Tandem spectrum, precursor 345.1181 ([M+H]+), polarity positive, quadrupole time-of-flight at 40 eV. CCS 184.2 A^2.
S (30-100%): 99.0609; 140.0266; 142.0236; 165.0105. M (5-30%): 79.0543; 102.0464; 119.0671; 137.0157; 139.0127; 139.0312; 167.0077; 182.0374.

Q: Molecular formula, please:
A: C16H19ClF2N2O2
Q: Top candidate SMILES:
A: NC(=O)CC(NC(=O)C1CCC(F)(F)CC1)c1cccc(Cl)c1
